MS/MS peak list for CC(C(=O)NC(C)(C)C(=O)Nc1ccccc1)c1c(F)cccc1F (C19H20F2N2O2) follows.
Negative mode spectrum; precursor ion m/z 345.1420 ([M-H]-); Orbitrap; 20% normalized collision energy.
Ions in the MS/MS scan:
345.1414  25 C19H19F2N2O2- | 325.1352  999 C19H18FN2O2- | 305.1290  40 C19H17N2O2- |
177.1027  52 C10H13N2O- | 164.0512  536 C9H7FNO- | 163.0433  264 |
162.0355  33 C9H5FNO- | 160.0762  47 C10H10NO- | 92.0500  705 C6H6N-
